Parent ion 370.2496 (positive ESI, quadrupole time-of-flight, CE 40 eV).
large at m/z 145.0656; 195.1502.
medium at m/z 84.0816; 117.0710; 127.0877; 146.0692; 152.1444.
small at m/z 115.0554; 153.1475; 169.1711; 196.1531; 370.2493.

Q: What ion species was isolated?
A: [M+H]+
Q: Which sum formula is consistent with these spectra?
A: C22H31N3O2
Q: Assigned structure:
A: c1ccc2cc(C(C)N(C)C(=O)NC3CCN(C4CCCC4)CC3)oc2c1
Q: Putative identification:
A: 3-[1-(1-benzofuran-2-yl)ethyl]-1-(1-cyclopentylpiperidin-4-yl)-3-methylurea
